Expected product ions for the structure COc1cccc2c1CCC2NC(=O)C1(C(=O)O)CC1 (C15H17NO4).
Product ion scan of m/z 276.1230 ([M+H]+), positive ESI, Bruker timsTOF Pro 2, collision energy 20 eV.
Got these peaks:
intense	147.0812
moderate	112.0388 / 113.0223 / 119.0491 / 130.0496
faint	104.0640
